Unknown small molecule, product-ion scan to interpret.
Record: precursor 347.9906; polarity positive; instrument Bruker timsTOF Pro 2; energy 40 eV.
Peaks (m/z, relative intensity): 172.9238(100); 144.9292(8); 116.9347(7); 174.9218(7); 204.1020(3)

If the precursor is [M+H]+, then M = 347.9906 - 1.0073 = 346.9833 Da.
Elemental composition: C12H14BrNO4S, +1.8 ppm, RDBE 6.
The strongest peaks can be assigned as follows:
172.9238 C5H2BrO2+, loss of C7H13NO2S
144.9292 C4H2BrO+, loss of C8H13NO3S
116.9347 C3H2Br+, loss of C9H13NO4S
Annotated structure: 5-bromo-N-(1,1-dioxo-1lambda6-thiolan-3-yl)-N-(prop-2-en-1-yl)furan-3-carboxamide (C12H14BrNO4S), C=CCN(C(=O)c1coc(Br)c1)C1CCS(=O)(=O)C1
